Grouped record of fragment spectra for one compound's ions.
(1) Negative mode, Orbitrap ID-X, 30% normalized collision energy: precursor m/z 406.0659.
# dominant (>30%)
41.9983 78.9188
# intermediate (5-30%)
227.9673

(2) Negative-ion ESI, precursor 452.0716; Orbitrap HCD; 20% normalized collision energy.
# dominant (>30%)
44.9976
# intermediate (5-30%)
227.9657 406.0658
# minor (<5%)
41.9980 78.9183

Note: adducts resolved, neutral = 407.0732 from 406.0659 as [M-H]-; 407.0734 from 452.0716 as [M+HCOO]-.
What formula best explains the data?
C19H22BrNO4
Interpreted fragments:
from the [M+HCOO]- precursor, 406.0658 C19H21BrNO4-; 227.9657 C8H7BrNO2-; 41.9980 CNO-
Structural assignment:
COc1ccc(Br)c(C(=O)NCC(OCCO)c2ccc(C)cc2)c1
